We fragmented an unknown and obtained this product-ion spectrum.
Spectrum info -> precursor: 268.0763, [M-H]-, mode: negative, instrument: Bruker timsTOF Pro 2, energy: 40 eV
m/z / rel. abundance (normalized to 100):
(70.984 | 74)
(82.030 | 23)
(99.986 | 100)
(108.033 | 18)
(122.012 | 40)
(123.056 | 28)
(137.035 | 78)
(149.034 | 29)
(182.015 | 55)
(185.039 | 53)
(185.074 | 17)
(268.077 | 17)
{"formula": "C11H15N3O3S", "smiles": "CC(C)N1CCN(C(=O)c2csc(=O)[nH]2)CC1=O"}
